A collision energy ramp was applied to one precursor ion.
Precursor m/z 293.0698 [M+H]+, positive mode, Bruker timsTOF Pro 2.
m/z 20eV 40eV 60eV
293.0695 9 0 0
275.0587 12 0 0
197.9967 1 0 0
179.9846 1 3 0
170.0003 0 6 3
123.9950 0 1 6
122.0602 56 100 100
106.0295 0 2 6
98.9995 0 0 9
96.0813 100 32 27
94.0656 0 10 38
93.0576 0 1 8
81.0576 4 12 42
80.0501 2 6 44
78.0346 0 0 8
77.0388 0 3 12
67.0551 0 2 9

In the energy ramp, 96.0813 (C6H10N+) starts as the base peak and 122.0602 (C7H8NO+) ends as it.
Anyone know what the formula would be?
C14H13ClN2O3
Proposed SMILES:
Cc1ccc(C(=O)Nc2ccc(Cl)c(C(=O)O)c2)n1C
